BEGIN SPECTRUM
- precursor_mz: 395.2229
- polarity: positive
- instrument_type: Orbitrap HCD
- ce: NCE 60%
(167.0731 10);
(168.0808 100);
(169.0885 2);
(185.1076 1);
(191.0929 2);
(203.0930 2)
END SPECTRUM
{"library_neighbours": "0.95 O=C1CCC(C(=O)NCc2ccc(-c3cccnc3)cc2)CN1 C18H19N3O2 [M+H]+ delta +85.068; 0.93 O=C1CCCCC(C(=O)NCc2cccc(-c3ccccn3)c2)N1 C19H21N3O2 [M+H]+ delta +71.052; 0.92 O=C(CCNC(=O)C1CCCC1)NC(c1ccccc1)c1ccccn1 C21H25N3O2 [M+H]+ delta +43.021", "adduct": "[M+H]+", "formula": "C26H26N4", "class": "Pyridines and derivatives / Phenylpyridines", "groups": "secondary amine; benzene ring; pyridine", "smiles": "c1ccc(-c2ccc(CNCCNCc3ccc(-c4ccccn4)cc3)cc2)nc1"}
